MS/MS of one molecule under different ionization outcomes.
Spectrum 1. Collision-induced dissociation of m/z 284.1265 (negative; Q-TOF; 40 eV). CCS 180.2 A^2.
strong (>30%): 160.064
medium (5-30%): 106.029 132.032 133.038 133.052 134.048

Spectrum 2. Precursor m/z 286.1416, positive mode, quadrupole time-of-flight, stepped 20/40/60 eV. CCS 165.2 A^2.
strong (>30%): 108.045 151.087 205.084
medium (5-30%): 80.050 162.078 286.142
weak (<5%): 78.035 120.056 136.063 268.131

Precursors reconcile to 285.1338 from 284.1265 as [M-H]-; 285.1343 from 286.1416 as [M+H]+.
What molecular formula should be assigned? C13H15N7O. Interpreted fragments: from the [M-H]- precursor, 160.064 C7H6N5-; 134.048 C5H4N5-; 133.052 C6H5N4-; 132.032 C5H2N5-; 106.029 C6H4NO-. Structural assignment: N(CCNC(=O)c1cccn1C)c1ncc2[nH]ncc2n1.
